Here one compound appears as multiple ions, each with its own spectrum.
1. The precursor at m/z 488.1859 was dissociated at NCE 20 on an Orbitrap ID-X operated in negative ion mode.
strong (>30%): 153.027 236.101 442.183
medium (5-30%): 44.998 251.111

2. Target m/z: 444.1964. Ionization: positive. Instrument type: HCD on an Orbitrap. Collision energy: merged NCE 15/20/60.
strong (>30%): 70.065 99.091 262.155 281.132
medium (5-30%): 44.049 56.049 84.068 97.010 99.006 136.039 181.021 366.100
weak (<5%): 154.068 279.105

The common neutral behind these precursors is 443.1877 from 488.1859 as [M+HCOO]-, 443.1891 from 444.1964 as [M+H]+.
Question: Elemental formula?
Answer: C21H23F2N7O2
Question: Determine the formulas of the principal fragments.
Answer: from the [M+HCOO]- precursor, 251.111 C12H13F2N4-
Question: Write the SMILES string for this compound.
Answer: CCOc1ccccc1NC(=O)N1CCN(Cc2nnnn2-c2ccc(F)c(F)c2)CC1
